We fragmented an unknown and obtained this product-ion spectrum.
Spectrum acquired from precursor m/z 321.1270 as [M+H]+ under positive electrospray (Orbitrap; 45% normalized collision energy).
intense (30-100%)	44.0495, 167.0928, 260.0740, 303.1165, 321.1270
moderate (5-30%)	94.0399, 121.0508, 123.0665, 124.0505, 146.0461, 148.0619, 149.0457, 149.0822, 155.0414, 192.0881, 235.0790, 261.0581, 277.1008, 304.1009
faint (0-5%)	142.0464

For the [M+H]+ case the neutral comes to 321.1270 - 1.0073 = 320.1197 Da.
30 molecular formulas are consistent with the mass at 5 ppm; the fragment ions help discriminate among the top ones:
C14H14F2N6O 0.0 ppm, 100%
C9H20N8OS2 -1.3 ppm, 91%
C11H23F3N2OS2 -2.1 ppm, 76%
C11H21ClN6OS +3.5 ppm, 87%
C14H14F2N6O was retained as the molecular formula: 0.0 ppm, RDBE 10, best fragment agreement.
Assign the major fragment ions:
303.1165 C14H13F2N6+, loss of water (H2O)
277.1008 C12H11F2N6+, loss of C2H4O
260.0740 C12H8F2N5+, loss of C2H7NO
192.0881 C8H10N5O+, loss of C6H5F2N
148.0619 C6H6N5+, loss of C8H9F2NO
146.0461 C6H4N5+, loss of C8H11F2NO
44.0495 C2H6N+, loss of C12H9F2N5O
Product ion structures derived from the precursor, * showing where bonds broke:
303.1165 *CCNc1nc(Nc2ccc(F)c(F)c2)nc2c1cnn2C
277.1008 *Nc1nc(Nc2ccc(F)c(F)c2)nc2c1cnn2C
260.0740 *c1nc(Nc2ccc(F)c(F)c2)nc2c1cnn2C
192.0881 *c1nc(NCCO)c2cnn(C)c2n1
Match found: C14H14F2N6O / Cn1ncc2c(NCCO)nc(Nc3ccc(F)c(F)c3)nc21
